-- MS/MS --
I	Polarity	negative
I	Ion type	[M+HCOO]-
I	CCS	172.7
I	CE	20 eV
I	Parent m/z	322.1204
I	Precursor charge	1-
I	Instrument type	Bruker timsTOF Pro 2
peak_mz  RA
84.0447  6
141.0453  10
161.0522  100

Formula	C14H16FN3O2
Fragments	161.0522 C9H6FN2-; 141.0453 C9H5N2-; 84.0447 C4H6NO-
Smiles	C(c1ccc(C#N)c(F)c1)N1CCOC(C)C1C(N)=O
